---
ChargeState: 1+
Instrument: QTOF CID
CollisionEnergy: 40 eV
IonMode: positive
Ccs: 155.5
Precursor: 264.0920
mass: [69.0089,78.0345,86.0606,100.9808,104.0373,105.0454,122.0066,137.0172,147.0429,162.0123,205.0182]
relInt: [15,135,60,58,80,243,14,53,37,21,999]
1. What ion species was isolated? [M+H]+
2. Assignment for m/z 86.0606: C4H8NO+
3. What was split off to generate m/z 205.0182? C3H9N
4. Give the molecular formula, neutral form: C11H13N5OS
5. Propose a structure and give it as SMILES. CCN(C)C(=O)Nc1nnc(-c2ccccn2)s1
